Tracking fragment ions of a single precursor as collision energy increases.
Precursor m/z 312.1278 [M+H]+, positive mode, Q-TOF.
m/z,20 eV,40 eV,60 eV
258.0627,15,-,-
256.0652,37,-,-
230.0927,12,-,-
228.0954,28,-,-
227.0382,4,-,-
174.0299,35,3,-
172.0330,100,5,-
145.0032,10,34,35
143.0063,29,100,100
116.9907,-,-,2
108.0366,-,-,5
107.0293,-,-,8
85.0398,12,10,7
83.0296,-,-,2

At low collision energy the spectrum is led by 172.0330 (C8H8ClFN+); at high energy, 143.0063 (C7H5ClF+) takes over.
FORMULA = C15H19ClFN3O
SMILES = Cc1nnc(CN(Cc2ccc(Cl)cc2F)C(C)(C)C)o1
